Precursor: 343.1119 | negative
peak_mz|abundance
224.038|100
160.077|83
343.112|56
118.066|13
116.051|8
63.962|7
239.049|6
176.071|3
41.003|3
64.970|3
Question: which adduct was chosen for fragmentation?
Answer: [M-H]-
Question: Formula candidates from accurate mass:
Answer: C18H20N2O3S (-0.8 ppm), C11H20N8OS2 (-2.8 ppm), C14H23ClF2O5 (-3.0 ppm), C18H18ClFN4 (-3.6 ppm); 40 CHNOPSFCl formulas within 5 ppm
Question: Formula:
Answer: C18H20N2O3S
Question: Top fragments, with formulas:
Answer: 224.038 C10H10NO3S-, 160.077 C10H10NO-, 118.066 C8H8N-, 116.051 C8H6N-, 63.962 O2S-
Question: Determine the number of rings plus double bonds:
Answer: 10
Question: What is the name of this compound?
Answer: 1-acetyl-N-(1-phenylethyl)-5-indolinesulfonamide
Question: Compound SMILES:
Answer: CC(=O)N1CCc2cc(S(=O)(=O)NC(C)c3ccccc3)ccc21
Question: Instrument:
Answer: Orbitrap ID-X, MSn scans merged into one pseudo-MS2
Question: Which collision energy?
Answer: stepped or merged NCE 20/40/45/60
